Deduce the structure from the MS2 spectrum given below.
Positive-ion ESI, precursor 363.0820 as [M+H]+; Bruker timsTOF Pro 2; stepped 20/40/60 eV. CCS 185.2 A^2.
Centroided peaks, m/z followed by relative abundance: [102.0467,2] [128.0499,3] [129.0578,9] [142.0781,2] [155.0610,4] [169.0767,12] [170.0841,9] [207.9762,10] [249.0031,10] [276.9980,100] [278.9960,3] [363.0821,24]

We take [M+H]+, so the intact neutral weighs 363.0820 - 1.0073 = 362.0747 Da.
Elemental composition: C16H19BrN4O, +1.4 ppm, RDBE 9.
Here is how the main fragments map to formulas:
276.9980 C12H10BrN2O+, loss of C4H10N2
249.0031 C11H10BrN2+, loss of C5H10N2O
170.0841 C11H10N2+, loss of C5H10BrN2O
169.0767 C11H9N2+, loss of C5H11BrN2O
155.0610 C10H7N2+, loss of C6H13BrN2O
129.0578 C9H7N+, loss of C7H13BrN3O
These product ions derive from Cc1nn(-c2ccc(C(=O)N3CCC(N)C3)cc2)c(C)c1Br, molecular formula C16H19BrN4O.
Without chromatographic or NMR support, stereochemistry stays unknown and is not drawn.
